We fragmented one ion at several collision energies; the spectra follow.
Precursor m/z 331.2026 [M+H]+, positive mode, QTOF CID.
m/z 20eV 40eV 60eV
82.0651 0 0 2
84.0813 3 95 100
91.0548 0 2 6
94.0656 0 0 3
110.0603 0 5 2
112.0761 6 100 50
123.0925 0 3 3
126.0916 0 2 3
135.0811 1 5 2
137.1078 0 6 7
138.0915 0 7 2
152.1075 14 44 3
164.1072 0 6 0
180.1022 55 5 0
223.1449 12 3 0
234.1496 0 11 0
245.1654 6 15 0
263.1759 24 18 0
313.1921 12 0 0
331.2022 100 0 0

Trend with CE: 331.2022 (C19H27N2O3+) dominant early, 84.0813 (C5H10N+) dominant late.
Q: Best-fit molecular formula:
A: C19H26N2O3
Q: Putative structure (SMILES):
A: Cc1ccc(OCCNC(=O)C2CCCN(C(=O)C3CC3)C2)cc1
Q: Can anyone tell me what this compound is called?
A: 1-cyclopropanecarbonyl-N-[2-(4-methylphenoxy)ethyl]piperidine-3-carboxamide
